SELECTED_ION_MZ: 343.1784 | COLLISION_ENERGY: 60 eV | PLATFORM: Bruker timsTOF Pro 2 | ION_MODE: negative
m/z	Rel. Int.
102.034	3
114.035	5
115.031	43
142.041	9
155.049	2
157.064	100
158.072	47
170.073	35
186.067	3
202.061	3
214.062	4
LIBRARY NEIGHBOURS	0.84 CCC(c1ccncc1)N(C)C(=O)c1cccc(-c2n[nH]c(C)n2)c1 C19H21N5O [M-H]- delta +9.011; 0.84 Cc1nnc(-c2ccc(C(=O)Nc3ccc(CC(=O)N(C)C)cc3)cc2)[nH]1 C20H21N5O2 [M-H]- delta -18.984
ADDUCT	[M-H]-
NEUTRAL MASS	344.1848
CANDIDATE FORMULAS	C13H27F3N4OS (-0.3 ppm), C18H24N4O3 (+2.4 ppm), C15H28ClF3N2O (+4.2 ppm), C18H24F4N2 (-5.5 ppm), C13H30FN2O5P (-5.7 ppm); 41 CHNOPSFCl formulas within 10 ppm
FORMULA	C18H24N4O3
PRECURSOR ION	C18H23N4O3-
RDBE	9
GROUPS	ester, amide, benzene ring
SMILES	N(C(=O)COC(=O)c1cccc(-c2n[nH]c(C)n2)c1)(C(C)C)C(C)C
NAME	[bis(propan-2-yl)carbamoyl]methyl 3-(5-methyl-1H-1,2,4-triazol-3-yl)benzoate
